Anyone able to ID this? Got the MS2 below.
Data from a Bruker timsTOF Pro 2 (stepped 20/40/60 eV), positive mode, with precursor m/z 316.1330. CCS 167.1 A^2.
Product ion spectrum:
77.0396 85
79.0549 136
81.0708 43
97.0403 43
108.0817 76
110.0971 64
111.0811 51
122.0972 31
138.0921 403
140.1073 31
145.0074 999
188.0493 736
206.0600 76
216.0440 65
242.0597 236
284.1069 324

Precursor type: [M+H]+. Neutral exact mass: 315.1253. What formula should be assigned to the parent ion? C13H22N3O4S+. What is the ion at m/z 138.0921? C8H12NO+. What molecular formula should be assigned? C13H21N3O4S. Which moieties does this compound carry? methoxy; sulfonamide; morpholine; pyrazole. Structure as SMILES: COC1CCC2OCCN(S(=O)(=O)c3cnn(C)c3)C2C1.
